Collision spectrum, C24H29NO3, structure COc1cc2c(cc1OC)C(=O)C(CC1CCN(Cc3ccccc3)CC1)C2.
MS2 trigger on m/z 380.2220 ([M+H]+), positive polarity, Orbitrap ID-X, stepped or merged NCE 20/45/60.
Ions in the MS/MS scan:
380.222 [34%] [C24H30NO3+] 243.138 [6%] [C16H19O2+] 172.112 [2%] [C12H14N+] 151.075 [4%] [C9H11O2+] 91.054 [100%] [C7H7+] 65.038 [4%] [C5H5+]
